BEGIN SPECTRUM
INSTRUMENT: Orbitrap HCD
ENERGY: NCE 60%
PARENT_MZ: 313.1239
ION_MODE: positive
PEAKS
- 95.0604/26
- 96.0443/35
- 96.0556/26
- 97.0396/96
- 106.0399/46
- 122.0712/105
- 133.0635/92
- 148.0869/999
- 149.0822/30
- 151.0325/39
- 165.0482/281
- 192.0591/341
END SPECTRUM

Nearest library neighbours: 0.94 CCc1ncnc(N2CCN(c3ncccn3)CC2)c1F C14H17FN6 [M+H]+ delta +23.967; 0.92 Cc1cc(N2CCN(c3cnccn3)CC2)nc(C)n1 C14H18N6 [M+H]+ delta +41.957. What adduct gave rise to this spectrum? [M+H]+. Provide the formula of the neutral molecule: C15H16N6S. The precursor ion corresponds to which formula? C15H17N6S+. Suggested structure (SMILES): Cc1csc2c(N3CCN(c4ncccn4)CC3)ncnc12.
